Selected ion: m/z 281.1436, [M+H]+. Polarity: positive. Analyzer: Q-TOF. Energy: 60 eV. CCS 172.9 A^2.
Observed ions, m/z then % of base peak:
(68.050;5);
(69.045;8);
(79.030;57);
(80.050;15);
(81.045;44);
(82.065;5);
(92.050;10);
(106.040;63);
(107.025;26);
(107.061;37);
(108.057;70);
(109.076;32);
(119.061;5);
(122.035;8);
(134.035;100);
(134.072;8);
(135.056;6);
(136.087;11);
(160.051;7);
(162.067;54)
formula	C13H20N4OS
smiles	N(C(=O)Nc1cnc(C2CC2)nc1)C(CC)CSC
